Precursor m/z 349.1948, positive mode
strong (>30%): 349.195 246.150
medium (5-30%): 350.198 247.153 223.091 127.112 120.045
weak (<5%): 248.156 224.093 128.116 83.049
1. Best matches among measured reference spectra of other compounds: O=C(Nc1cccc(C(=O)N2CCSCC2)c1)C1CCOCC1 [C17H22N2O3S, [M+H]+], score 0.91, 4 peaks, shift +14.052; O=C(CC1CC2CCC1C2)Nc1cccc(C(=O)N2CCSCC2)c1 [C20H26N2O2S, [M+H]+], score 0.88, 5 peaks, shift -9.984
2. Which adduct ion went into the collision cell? [M+H]+
3. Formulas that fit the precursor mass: C19H28N2O2S (+1.1 ppm), C16H26F6O (-3.6 ppm), C12H28F3N4O2P (-7.7 ppm), C16H24N6O3 (-10.0 ppm); 43 CHNOPSFCl formulas within 10 ppm
4. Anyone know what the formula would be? C19H28N2O2S
5. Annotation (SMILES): CC(CC1CCOCC1)Nc1cccc(C(=O)N2CCSCC2)c1
6. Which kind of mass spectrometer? Bruker timsTOF Pro 2
7. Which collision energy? 20 eV
8. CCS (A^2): 183.5
